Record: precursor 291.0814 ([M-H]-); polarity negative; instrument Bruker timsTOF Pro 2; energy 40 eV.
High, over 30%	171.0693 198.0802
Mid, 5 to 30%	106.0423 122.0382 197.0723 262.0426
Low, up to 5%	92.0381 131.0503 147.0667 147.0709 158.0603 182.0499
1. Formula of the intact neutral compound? C14H16N2O3S
2. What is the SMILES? N(c1ccncc1)S(=O)(=O)c1ccc(OCC)c(C)c1
